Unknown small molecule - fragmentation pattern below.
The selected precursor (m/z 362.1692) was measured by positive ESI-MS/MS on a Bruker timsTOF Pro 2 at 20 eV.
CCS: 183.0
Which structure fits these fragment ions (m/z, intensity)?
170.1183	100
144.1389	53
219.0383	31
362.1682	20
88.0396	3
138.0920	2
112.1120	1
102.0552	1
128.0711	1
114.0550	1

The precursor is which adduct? [M+H]+
Molecular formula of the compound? C16H22F3N3O3
List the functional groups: methoxy; urea; pyridine; piperidine; trifluoromethyl
SMILES: C1CN(C(=O)Nc2cccn(CC(F)(F)F)c2=O)CCC1(C)COC
